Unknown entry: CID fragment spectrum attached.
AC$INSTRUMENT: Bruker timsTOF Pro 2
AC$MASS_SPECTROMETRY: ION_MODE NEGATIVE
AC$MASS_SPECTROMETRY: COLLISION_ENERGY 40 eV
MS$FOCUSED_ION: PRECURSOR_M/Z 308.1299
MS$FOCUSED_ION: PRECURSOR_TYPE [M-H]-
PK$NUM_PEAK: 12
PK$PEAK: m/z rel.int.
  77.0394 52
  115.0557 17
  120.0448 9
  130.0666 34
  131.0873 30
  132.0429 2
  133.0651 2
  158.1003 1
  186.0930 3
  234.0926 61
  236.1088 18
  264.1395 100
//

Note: [M-H]- assumed; M = 308.1299 + 1.0073 = 309.1372 Da.
Q: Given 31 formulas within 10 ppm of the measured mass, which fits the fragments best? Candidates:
C10H21FN5O3P +1.9 ppm, 90%
C19H19NO3 +2.2 ppm, 99%
C13H20N5O2P +5.5 ppm, 99%
C12H16FN7O2 +7.2 ppm, 99%
Coverage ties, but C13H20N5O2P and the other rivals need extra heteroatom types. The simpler C19H19NO3 is right (+2.2 ppm; RDBE 11).
Product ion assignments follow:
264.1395 C18H18NO-, loss of carbon dioxide (CO2)
234.0926 C16H12NO-, loss of C3H6O2
131.0873 C10H11-, loss of C9H7NO3
130.0666 C9H8N-, loss of C10H10O3
77.0394 C6H5-, loss of C13H13NO3
Explained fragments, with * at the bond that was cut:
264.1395 *c1cccc(C(=O)N2CCc3ccccc3C2CC)c1
234.0926 *c1cccc(C(=O)N2CCc3ccccc3C2*)c1
131.0873 *Cc1ccccc1C(*)CC
130.0666 *C1c2ccccc2CCN1*
Conclusion: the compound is CCC1c2ccccc2CCN1C(=O)c1cccc(C(=O)O)c1, formula C19H19NO3.
